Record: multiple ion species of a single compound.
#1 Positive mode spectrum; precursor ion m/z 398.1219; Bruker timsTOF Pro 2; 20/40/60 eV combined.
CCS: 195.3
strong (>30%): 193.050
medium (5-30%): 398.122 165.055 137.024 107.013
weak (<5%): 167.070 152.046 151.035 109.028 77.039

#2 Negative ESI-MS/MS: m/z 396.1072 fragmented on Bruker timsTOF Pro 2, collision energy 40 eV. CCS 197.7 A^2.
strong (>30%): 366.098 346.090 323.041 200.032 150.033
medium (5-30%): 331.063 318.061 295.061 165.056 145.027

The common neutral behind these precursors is 397.1146 from 398.1219 as [M+H]+, 397.1145 from 396.1072 as [M-H]-.
formula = C19H18F3NO5
fragments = from the [M+H]+ precursor, 193.050 C10H9O4+; 167.070 C9H11O3+; 165.055 C9H9O3+; 137.024 C7H5O3+; 107.013 C6H3O2+
smiles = COc1cc(C(=O)NC(CO)c2ccc(C(F)(F)F)cc2)cc2c1OCCO2
